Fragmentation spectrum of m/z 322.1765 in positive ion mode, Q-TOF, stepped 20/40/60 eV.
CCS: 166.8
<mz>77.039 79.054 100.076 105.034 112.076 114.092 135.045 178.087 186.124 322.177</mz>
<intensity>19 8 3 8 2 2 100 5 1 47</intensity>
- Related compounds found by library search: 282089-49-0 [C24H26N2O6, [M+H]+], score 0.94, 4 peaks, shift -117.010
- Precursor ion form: [M+H]+
- Which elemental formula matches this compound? C16H23N3O4
- Compound: 2-{[(1,3-dioxaindan-4-yl)methyl][(4-methylmorpholin-2-yl)methyl]amino}acetamide
- Elucidated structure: CN1CCOC(CN(CC(N)=O)Cc2cccc3c2OCO3)C1
